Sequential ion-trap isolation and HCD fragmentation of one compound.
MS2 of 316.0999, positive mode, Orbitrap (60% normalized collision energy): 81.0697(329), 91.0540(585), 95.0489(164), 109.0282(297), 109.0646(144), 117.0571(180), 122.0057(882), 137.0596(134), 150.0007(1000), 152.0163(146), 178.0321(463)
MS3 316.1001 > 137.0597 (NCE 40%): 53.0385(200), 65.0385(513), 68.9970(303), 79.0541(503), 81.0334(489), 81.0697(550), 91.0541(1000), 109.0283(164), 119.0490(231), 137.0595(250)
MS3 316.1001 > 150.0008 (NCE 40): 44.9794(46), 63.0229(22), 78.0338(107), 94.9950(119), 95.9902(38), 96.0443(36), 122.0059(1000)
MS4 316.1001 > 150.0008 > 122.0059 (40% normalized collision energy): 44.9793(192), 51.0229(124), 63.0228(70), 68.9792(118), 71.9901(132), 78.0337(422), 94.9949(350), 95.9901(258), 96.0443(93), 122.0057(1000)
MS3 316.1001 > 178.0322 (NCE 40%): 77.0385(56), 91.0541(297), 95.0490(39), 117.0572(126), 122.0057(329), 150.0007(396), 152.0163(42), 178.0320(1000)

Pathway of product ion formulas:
C17H18NO3S+ -(C9H9NOS)-> C8H9O2+
C17H18NO3S+ -(C10H14O2)-> C7H4NOS+ -(CO)-> C6H4NS+
C17H18NO3S+ -(C8H10O2)-> C9H8NOS+
1. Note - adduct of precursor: [M+H]+
2. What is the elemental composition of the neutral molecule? C17H17NO3S
3. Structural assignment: CCOc1ccc(OCCSc2nc3ccccc3o2)cc1
